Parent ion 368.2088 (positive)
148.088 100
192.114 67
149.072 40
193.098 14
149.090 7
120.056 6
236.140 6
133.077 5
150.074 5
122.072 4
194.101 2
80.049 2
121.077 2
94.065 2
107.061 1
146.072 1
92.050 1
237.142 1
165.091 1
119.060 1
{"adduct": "[M+H]+", "formula": "C20H25N5O2", "smiles": "Cc1nc2ccccc2n1CCNC(=O)c1nn(C)c2c1CC(C)OC2C", "instrument": "Bruker timsTOF Pro 2", "collision_energy": "60 eV", "ccs": "187.0"}
